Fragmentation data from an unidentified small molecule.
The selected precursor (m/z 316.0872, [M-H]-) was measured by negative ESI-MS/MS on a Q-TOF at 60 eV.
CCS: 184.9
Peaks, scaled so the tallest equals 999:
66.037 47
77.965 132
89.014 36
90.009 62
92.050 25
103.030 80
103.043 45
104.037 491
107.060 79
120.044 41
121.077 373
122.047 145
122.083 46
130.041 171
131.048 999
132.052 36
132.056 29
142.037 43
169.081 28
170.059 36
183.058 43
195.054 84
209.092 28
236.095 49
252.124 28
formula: C14H15N5O2S
groups: aniline nitrogen, sulfonamide, benzene ring, pyrazole
smiles: Cn1nc(C2CC2)cc1S(=O)(=O)Nc1cccc2[nH]ncc12
